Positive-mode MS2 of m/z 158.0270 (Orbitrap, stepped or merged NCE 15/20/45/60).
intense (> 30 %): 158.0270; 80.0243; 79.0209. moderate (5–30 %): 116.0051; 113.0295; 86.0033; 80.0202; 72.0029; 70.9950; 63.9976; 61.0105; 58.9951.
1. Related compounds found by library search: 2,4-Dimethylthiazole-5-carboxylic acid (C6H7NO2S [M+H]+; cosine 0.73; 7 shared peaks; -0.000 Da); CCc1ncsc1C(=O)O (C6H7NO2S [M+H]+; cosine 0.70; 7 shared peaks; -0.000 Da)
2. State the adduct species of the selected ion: [M+H]+
3. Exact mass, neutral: 157.0197
4. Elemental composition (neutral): C6H7NO2S
5. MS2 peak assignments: 113.0295 C5H7NS+
6. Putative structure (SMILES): Cc1ncc(CC(=O)O)s1
